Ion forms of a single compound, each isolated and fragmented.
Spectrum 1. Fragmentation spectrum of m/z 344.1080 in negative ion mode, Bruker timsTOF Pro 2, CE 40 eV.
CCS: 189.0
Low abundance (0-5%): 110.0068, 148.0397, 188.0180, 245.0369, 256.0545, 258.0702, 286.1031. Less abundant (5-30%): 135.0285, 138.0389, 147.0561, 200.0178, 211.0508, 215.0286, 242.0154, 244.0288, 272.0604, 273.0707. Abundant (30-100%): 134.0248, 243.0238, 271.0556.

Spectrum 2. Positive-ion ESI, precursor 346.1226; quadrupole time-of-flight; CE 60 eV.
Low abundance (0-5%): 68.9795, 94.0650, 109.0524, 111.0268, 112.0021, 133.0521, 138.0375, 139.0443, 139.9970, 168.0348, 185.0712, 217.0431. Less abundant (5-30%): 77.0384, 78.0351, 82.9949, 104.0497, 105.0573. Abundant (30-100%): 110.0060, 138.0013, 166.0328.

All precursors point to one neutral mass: 345.1153 from 344.1080 as [M-H]-; 345.1153 from 346.1226 as [M+H]+.
- What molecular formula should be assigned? C17H19N3O3S
- Major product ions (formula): from the [M-H]- precursor, 271.0556 C14H11N2O2S-, 243.0238 C12H7N2O2S-, 242.0154 C12H6N2O2S-, 147.0561 C8H7N2O-, 134.0248 C7H4NO2-
- Please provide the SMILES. CCSc1ccc(C(=O)Nc2cccc(OCC(=O)NC)c2)cn1
